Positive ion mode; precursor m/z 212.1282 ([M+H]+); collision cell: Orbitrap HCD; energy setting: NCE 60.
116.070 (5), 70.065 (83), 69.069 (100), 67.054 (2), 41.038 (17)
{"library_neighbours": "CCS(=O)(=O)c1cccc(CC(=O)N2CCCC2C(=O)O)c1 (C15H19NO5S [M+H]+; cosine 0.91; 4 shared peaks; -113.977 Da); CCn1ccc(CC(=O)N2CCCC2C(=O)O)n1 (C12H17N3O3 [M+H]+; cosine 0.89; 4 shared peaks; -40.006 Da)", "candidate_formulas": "C11H17NO3 (+0.4 ppm), C9H19F2NS (+1.4 ppm), C6H18ClN5O (+4.4 ppm)", "formula": "C11H17NO3", "fragments": "70.065 C4H8N+, 69.069 C5H9+, 41.038 C3H5+", "diagnostic_ions": "70.065 = pyrrolinium (proline/pyrrolidine immonium)", "smiles": "O=C(O)C1CCCN1C(=O)C1CCCC1"}
